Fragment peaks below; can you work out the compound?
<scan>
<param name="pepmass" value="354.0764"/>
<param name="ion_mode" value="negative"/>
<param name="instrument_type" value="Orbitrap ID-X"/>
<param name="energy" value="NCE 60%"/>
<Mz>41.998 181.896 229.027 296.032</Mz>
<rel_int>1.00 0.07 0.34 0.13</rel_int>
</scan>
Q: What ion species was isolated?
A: [M-H]-
Q: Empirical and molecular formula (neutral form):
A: C17H14ClN5O2
Q: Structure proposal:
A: O=c1c2cnc3nc(-c4ccc(Cl)cc4)nn3c2ccn1CCCO
